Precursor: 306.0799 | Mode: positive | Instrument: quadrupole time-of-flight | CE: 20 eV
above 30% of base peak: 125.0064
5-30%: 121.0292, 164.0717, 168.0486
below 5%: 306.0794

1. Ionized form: [M+H]+
2. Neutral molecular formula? C15H15NO4S
3. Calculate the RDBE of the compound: 9
4. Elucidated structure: Cc1ccc(C(=O)NCCOc2ccc(C(=O)O)cc2)s1
